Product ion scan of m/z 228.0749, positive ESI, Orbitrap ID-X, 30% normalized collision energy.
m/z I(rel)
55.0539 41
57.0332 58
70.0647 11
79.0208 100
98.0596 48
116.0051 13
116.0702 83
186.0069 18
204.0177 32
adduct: [M+Na]+
candidate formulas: C10H11N3O2 (+2.7 ppm), C7H12FN3O3 (-2.9 ppm)
formula: C10H11N3O2
smiles: Cc1cc(C)n2nc(C)c(C(=O)O)c2n1
